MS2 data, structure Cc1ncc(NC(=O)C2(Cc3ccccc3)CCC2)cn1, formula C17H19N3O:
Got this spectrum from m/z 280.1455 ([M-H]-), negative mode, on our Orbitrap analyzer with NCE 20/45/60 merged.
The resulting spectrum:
mz,RA
41.9981,11
81.0453,10
108.0563,41
174.0668,2
252.1139,16
280.1455,100
